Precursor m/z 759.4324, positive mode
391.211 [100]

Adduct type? [2M+Na]+
Candidate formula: C21H28N4O2
Q: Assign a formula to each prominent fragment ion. 391.211 C21H28N4NaO2+
Rings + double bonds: 10
Instrument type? Bruker timsTOF Pro 2
Which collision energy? 40 eV
Collision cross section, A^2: 280.4
